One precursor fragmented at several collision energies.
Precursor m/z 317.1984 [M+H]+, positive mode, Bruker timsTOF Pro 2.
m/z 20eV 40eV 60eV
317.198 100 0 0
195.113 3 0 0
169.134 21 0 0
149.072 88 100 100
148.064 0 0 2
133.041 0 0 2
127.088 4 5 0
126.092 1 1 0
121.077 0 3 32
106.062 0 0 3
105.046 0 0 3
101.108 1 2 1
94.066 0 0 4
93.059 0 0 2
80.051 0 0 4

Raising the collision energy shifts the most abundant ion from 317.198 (C17H25N4O2+) to 149.072 (C8H9N2O+).
1. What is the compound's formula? C17H24N4O2
2. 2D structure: Cc1ccc(NC(=O)N2CCCN(C(=O)C3CC3)CC2)c(C)n1
